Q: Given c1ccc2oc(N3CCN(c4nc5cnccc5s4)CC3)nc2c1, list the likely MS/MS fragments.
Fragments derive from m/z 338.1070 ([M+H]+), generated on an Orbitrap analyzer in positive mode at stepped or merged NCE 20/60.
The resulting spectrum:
moz: [125.0168, 137.0168, 151.0198, 151.0324, 161.0710, 178.0434, 187.0867, 269.0496, 338.1067]
intensity: [20, 38, 42, 255, 30, 433, 176, 31, 999]
